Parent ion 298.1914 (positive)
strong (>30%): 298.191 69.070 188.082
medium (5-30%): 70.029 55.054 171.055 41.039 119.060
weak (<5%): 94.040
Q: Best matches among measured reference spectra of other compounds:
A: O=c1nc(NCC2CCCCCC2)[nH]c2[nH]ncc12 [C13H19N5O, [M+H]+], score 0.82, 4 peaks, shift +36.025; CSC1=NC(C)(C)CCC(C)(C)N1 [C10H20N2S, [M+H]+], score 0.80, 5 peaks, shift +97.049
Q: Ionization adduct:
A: [M+NH4]+
Q: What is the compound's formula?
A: C18H20N2O
Q: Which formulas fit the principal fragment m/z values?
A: 119.060 C7H7N2+, 70.029 C3H4NO+, 55.054 C4H7+, 41.039 C3H5+
Q: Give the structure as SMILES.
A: NC(C(=O)N1CCCc2ccccc2C1)c1ccccc1
Q: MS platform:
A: Orbitrap ID-X
Q: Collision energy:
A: stepped or merged NCE 20/45/60
